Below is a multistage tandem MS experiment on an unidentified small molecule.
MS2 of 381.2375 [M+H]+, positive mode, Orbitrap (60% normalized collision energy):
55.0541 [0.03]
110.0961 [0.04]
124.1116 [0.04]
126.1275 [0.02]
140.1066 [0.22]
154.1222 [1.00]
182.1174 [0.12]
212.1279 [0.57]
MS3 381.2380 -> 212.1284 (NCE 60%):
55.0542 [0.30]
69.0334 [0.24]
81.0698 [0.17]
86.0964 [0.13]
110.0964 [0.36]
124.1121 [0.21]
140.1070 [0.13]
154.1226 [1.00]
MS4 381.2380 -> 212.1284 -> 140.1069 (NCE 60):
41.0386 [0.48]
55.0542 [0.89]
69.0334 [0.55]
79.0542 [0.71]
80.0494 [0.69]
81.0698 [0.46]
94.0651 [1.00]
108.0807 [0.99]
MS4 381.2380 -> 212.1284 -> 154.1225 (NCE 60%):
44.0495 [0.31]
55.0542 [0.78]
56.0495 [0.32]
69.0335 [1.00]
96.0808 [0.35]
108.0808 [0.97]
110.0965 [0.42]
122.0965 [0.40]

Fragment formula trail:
C20H33N2O5+ -(C9H15NO2)-> C11H18NO3+ -(C3H4O2)-> C8H14NO+
C20H33N2O5+ -(C9H15NO2)-> C11H18NO3+ -(C2H2O2)-> C9H16NO+
1. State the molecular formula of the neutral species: C20H32N2O5
2. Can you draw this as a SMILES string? CC1(C)CN(C(=O)COCC(=O)N2CC(C)(C)C3COCC32)C2COCC21
